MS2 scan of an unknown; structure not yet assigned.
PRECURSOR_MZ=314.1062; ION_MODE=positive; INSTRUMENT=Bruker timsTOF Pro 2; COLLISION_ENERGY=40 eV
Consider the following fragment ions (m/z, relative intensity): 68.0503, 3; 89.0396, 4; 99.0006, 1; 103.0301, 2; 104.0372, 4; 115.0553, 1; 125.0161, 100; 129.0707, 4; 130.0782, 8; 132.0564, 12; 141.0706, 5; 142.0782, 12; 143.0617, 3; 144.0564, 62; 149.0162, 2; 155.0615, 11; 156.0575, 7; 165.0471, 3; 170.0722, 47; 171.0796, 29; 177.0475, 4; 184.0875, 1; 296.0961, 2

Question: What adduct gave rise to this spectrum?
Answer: [M+H]+
Question: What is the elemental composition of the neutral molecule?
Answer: C17H16ClN3O
Question: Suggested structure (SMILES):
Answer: N#Cc1ccnc(N2CCC(O)(Cc3cccc(Cl)c3)C2)c1
Question: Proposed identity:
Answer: 2-{3-[(3-chlorophenyl)methyl]-3-hydroxypyrrolidin-1-yl}pyridine-4-carbonitrile
